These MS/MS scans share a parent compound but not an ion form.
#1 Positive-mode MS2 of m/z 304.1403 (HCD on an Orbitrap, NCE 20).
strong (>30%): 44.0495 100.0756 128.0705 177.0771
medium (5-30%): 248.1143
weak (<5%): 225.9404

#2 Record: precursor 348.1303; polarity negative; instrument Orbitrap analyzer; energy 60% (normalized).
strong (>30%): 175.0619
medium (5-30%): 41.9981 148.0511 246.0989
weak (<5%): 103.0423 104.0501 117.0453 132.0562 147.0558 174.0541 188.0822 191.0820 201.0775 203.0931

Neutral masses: 303.1330 from 304.1403 as [M+H]+, 303.1321 from 348.1303 as [M+HCOO]-.
Formula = C14H17N5O3
Fragments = from the [M+H]+ precursor, 248.1143 C11H14N5O2+; 177.0771 C8H9N4O+; 128.0705 C6H10NO2+; 100.0756 C5H10NO+; 44.0495 C2H6N+
Smiles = c1cc(NC(=O)C(C)NC(=O)CC)cc(-c2n[nH]c(=O)[nH]2)c1
